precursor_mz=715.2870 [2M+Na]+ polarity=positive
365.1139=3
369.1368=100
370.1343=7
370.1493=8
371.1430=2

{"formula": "C19H20F2N2O2", "instrument": "Bruker timsTOF Pro 2", "collision_energy": "60 eV", "ccs": "263.5"}
